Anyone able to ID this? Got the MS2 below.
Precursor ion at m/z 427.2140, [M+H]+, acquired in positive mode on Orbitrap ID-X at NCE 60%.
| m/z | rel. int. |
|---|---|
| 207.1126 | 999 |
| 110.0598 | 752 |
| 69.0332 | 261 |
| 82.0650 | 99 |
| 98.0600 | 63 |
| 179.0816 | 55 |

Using [M+H]+, the arithmetic 427.2140 - 1.0073 gives 426.2067 Da for M.
formula_candidates=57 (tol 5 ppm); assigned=C23H27FN4O3; error=0.0 ppm; rdbe=12
Given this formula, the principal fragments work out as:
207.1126 C11H15N2O2+, loss of C12H13FN2O
179.0816 C9H11N2O2+, loss of C14H17FN2O
82.0650 C5H8N+, loss of C18H20FN3O3
69.0332 C4H5O+, loss of C19H23FN4O2
For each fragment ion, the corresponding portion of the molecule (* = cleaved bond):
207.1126 *CCc1c(C)nc2n(c1=O)CCCC2O
179.0816 *c1c(C)nc2n(c1=O)CCCC2O
82.0650 *C1CCN(*)CC1
69.0332 *CCCC(*)O
On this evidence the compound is Paliperidone (C23H27FN4O3), SMILES Cc1nc2n(c(=O)c1CCN1CCC(c3noc4cc(F)ccc34)CC1)CCCC2O.
Which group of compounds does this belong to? Organoheterocyclic compounds > Pyridopyrimidines
